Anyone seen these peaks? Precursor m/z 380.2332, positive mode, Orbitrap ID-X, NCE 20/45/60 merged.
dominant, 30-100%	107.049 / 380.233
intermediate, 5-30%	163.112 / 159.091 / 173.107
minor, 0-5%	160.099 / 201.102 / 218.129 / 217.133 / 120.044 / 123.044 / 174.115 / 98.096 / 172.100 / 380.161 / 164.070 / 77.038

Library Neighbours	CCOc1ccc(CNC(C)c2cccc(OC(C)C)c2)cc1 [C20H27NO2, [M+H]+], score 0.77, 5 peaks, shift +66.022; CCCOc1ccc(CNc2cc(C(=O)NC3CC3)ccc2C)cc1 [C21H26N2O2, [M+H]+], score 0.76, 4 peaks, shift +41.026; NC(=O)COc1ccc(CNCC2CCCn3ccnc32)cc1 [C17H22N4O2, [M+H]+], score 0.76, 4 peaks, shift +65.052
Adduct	[M+H]+
Candidate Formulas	C23H29N3O2 (-0.1 ppm), C13H27F2N9O2 (+0.9 ppm), C20H30FN3O3 (-3.2 ppm), C13H30FN9OS (-5.0 ppm); 18 CHNOPSFCl formulas within 5 ppm
Formula	C23H29N3O2
Precursor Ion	C23H30N3O2+
Fragments	218.129 C12H16N3O+, 201.102 C12H13N2O+, 173.107 C11H13N2+, 163.112 C11H15O+, 160.099 C10H12N2+, 159.091 C10H11N2+, 107.049 C7H7O+
Groups	amide; benzene ring; imidazole
Name	N-[(4-BUTOXYPHENYL)METHYL]-3-(2-ETHYL-1H-1,3-BENZODIAZOL-5-YL)PROPANAMIDE
Smiles	CCc1nc2ccc(CCC(=O)NCc3ccc(OCCCC)cc3)cc2[nH]1
